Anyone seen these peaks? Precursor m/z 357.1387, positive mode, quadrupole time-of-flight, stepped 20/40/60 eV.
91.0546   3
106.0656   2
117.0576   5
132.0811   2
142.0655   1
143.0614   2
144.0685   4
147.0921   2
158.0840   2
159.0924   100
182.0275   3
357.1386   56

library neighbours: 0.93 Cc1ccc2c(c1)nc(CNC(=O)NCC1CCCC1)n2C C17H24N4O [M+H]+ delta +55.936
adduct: [M+H]+
candidate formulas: C16H14F2N8 (+1.3 ppm), C18H20N4O2S (+2.0 ppm), C10H21F5N4O2S (+2.5 ppm); 83 CHNOPSFCl formulas within 10 ppm
formula: C18H20N4O2S
precursor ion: C18H21N4O2S+
smiles: Cc1ccc2c(c1)nc(CNC(=O)c1csc(C3CCCO3)n1)n2C
